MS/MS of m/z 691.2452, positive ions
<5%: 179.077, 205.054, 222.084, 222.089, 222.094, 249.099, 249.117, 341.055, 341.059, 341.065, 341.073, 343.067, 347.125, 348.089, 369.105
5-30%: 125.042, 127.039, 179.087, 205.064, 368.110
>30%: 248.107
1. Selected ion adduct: [2M+H]+
2. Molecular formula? C14H23N3O3S2
3. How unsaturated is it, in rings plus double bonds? 5
4. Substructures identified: sulfonamide; urea; piperidine; thiophene
5. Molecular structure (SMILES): Cc1ccc(C(C)NC(=O)NC2CCCN(S(C)(=O)=O)C2)s1
6. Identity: 1-(1-methanesulfonylpiperidin-3-yl)-3-[1-(5-methylthiophen-2-yl)ethyl]urea
7. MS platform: Bruker timsTOF Pro 2
8. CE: 40 eV
9. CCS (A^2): 251.4
